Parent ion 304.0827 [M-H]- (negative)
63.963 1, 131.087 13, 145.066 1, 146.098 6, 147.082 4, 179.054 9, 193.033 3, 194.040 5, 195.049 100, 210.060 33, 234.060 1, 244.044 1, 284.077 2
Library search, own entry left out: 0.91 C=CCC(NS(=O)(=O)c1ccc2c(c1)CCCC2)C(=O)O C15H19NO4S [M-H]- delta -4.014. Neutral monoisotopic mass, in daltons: 305.0897. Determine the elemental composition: C13H17F2NO3S. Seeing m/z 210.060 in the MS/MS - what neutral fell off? C3H4F2O. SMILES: O=S(=O)(NCC(F)(F)CO)c1ccc2c(c1)CCCC2. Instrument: Bruker timsTOF Pro 2. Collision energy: 40 eV. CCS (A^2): 169.5.
